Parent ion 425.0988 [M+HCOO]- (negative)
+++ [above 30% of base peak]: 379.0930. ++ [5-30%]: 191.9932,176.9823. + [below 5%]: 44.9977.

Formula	C18H18F2N2O3S
Fragments	379.0930 C18H17F2N2O3S-; 191.9932 C6H4F2NO2S-; 176.9823 C6H3F2O2S-
Neutral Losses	CH2O2 (formic acid from the adduct) to 379.0930
Smiles	O=C(Nc1ccccc1)C1CCN(S(=O)(=O)c2cccc(F)c2F)CC1
Instrument	Orbitrap ID-X
Collision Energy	NCE 20%
